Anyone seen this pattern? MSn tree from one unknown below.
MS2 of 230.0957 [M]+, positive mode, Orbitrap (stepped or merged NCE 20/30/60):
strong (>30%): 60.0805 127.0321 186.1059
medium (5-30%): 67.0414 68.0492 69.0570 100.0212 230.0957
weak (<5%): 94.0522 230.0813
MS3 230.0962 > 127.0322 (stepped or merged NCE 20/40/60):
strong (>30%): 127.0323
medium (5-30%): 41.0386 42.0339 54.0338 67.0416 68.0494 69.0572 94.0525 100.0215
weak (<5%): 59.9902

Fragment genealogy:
C9H16N3O2S+ -(C4H9NO2)-> C5H7N2S+
FORMULA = C9H16N3O2S+
SMILES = C[N+](C)(C)C(Cc1c[nH]c(=S)[nH]1)C(=O)O
NAME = trimethyl-[(2S)-1-oxidanyl-1-oxidanylidene-3-(2-sulfanylidene-1,3-dihydroimidazol-4-yl)propan-2-yl]azanium
REPORTED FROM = Caenorhabditis elegans
